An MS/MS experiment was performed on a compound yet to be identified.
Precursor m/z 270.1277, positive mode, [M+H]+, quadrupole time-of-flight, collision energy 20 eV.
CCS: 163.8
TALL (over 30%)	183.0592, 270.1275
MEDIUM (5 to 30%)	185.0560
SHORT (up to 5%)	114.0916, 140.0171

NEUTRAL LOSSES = C4H9NO (morpholine) to 183.0592
FORMULA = C12H19N3O2S
SMILES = CCc1ncc(C(=O)NCCN2CCOCC2)s1
